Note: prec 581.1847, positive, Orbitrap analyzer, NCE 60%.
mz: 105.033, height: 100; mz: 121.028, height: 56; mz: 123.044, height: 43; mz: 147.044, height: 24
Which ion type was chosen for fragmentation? [M+H]+
Formula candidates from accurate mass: C17H37F4N4O7PS2 (-0.5 ppm), C24H26F6N4O6 (+3.1 ppm), C27H32O14 (-3.1 ppm), C28H30F2O11 (+3.1 ppm), C20H39ClF5N2O3PS2 (+4.5 ppm); 374 CHNOPSFCl formulas within 5 ppm
What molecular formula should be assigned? C27H32O14
What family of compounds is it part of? Organic oxygen compounds > Organooxygen compounds > Carbohydrates and carbohydrate conjugates
Predicted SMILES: O=C(OCC1OC(Oc2ccc(O)cc2COC(=O)C2(O)C(O)CCC(O)C2O)C(O)C(O)C1O)c1ccccc1
